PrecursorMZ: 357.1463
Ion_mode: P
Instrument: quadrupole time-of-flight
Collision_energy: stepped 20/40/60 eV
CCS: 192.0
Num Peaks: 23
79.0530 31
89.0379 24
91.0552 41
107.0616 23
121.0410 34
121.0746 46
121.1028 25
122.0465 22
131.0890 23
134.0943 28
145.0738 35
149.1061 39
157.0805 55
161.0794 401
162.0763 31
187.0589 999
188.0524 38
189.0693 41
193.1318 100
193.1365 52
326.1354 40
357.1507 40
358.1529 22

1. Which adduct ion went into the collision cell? [M+Na]+
2. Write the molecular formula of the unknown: C15H22N6OS
3. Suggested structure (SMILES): CCCc1nc(NC(=O)NCc2nnc3n2CCC3)sc1CC
